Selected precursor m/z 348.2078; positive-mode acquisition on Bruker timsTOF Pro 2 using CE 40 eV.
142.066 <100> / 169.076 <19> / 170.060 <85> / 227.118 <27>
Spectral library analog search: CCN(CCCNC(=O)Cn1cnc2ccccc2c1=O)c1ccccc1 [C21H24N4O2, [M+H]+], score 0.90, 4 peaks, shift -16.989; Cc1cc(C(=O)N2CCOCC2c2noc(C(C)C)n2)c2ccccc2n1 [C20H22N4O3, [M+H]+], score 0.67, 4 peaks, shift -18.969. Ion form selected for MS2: [M+H]+. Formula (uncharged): C22H25N3O. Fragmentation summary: 227.118 C14H15N2O+; 170.060 C11H8NO+; 169.076 C11H9N2+; 142.066 C10H8N+. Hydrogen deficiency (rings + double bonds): 12. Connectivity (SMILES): CCN(CCCNC(=O)Cc1cccc2cccnc12)c1ccccc1.
